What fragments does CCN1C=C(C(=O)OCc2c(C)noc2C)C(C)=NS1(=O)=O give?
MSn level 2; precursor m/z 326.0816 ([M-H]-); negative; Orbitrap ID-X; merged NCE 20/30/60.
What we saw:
- STRONG [30-100%]: 326.0793, 217.0271, 173.0375, 153.0656, 81.0450
- MEDIUM [5-30%]: 125.0709, 125.0346, 109.0761, 106.0163, 95.9752, 79.9565, 63.9617
